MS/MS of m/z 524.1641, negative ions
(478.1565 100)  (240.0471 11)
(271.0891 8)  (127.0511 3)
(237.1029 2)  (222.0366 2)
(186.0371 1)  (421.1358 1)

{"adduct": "[M+HCOO]-", "candidate_formulas": "C26H23F2N3O4 (+0.5 ppm), C15H28F3N5O7S (-0.5 ppm), C13H22F5N9O5 (-1.1 ppm), C22H27F5NO3P (+2.1 ppm); 146 CHNOPSFCl formulas within 5 ppm", "formula": "C26H23F2N3O4", "smiles": "C(C)(NC(=O)C(O)c1cc(F)cc(F)c1)C(=O)NC1C(=O)N(C)c2ccccc2-c2ccccc21", "instrument": "Orbitrap ID-X", "collision_energy": "stepped or merged NCE 15/20"}
